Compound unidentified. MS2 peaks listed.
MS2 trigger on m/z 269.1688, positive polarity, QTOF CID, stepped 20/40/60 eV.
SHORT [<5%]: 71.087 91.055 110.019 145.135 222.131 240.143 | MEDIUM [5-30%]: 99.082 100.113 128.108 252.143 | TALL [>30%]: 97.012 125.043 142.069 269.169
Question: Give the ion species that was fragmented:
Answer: [M+H]+
Question: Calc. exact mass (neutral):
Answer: 268.1609
Question: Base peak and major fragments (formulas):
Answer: 142.069 C7H12NS+; 125.043 C7H9S+; 97.012 C5H5S+
Question: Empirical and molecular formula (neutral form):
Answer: C14H24N2OS
Question: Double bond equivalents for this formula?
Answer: 4
Question: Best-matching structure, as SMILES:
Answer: CCC(CC)(CN)C(=O)NC(C)Cc1cccs1
Question: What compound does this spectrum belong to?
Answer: 2-(aminomethyl)-2-ethyl-N-[1-(thiophen-2-yl)propan-2-yl]butanamide
